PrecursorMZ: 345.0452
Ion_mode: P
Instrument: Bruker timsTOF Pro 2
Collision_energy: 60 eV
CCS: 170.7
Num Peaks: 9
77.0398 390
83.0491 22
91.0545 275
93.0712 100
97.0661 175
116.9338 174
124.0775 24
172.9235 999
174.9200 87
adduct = [M+H]+
formula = C13H17BrN2O4
rdbe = 6
smiles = NC(=O)CC(NC(=O)c1ccc(Br)o1)C1CCOCC1
